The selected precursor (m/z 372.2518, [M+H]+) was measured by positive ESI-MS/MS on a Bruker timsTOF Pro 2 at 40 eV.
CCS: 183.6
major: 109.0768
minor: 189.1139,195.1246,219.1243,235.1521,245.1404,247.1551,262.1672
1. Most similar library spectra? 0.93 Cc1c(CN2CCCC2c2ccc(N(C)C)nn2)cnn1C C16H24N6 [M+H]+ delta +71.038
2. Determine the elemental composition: C19H29N7O
3. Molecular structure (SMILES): Cc1cc(CNC2CCN(c3nc(C(=O)N(C)C)nc(C)c3C)C2)n(C)n1
